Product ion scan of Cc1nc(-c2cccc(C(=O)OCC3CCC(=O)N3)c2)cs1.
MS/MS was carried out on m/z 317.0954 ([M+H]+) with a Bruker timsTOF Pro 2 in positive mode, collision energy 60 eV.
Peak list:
Product m/z|Int.|ion
174.0378|1.00|C10H8NS+
173.0297|0.10|C10H7NS+
159.0141|0.08|C9H5NS+
135.0265|0.07|
133.0109|0.35|
130.0653|0.06|C9H8N+
91.0545|0.15|C7H7+
89.0388|0.39|C7H5+
Ion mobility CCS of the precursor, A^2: 166.5
